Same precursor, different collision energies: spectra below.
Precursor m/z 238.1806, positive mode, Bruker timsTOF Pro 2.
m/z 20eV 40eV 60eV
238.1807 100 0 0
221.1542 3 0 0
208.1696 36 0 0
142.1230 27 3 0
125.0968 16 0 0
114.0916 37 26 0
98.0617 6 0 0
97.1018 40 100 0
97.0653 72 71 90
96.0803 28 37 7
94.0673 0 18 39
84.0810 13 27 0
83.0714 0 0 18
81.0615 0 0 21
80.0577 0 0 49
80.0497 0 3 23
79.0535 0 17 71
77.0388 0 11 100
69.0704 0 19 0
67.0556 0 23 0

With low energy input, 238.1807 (C14H24NO2+) is the prominent product ion; with high energy input, 77.0388 (C6H5+) is.
1. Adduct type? [M+H-H2O]+
2. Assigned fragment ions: 208.1696 C13H22NO+; 142.1230 C8H16NO+; 125.0968 C8H13O+; 114.0916 C6H12NO+; 97.1018 C7H13+; 97.0653 C6H9O+; 96.0803 C6H10N+; 84.0810 C5H10N+
3. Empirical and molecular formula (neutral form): C14H25NO3
4. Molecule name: 2-cyclohexyl-N-[(4-hydroxyoxan-4-yl)methyl]acetamide
5. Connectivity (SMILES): O=C(CC1CCCCC1)NCC1(O)CCOCC1
